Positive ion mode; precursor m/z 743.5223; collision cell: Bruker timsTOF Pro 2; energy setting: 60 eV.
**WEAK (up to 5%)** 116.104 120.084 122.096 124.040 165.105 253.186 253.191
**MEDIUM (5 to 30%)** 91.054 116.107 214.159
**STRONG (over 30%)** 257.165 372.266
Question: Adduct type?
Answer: [2M+H]+
Question: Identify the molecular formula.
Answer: C22H33N3O2
Question: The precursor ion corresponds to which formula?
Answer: C44H67N6O4+
Question: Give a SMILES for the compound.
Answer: CN(C(=O)NC1CCC2CN(Cc3ccccc3)CC2C1)C1CCOCC1
